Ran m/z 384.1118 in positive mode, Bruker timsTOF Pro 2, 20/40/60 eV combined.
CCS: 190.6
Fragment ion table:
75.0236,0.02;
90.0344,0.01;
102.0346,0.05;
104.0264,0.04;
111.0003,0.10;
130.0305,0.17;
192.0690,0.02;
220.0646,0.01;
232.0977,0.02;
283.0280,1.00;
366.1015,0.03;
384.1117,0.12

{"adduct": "[M+H]+", "formula": "C20H18ClN3O3", "smiles": "CC1(O)CCN(C(=O)c2ccccc2-c2nc(-c3cccc(Cl)c3)no2)C1"}
